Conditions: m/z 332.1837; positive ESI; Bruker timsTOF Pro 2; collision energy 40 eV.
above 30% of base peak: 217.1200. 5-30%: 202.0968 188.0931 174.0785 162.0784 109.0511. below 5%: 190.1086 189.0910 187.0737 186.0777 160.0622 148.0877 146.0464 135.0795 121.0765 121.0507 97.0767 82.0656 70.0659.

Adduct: [M+H]+
Neutral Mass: 331.1757
Precursor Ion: C15H22N7O2+
Fragments: 217.1200 C10H13N6+; 188.0931 C9H10N5+; 187.0737 C8H7N6+; 174.0785 C8H8N5+; 162.0784 C7H8N5+; 148.0877 C8H10N3+
Formula: C15H21N7O2
Rdbe: 9
Groups: amide; tertiary amine; aniline nitrogen; piperazine; morpholine
Name: 1-(morpholin-4-yl)-2-(4-{[1,2,4]triazolo[1,5-a]pyrazin-5-yl}piperazin-1-yl)ethan-1-one
Smiles: O=C(CN1CCN(c2cncc3ncnn23)CC1)N1CCOCC1
